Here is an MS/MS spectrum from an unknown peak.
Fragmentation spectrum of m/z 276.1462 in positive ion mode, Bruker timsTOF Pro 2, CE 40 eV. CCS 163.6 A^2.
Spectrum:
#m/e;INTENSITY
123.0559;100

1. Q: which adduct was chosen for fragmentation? [M+H]+
2. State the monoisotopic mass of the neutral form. 275.1382
3. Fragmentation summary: 123.0559 C6H7N2O+
4. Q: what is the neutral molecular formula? C13H17N5O2
5. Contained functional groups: amide, pyrazole
6. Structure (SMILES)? Cc1cn(C)nc1C(=O)N(C)Cc1noc(C2CC2)n1
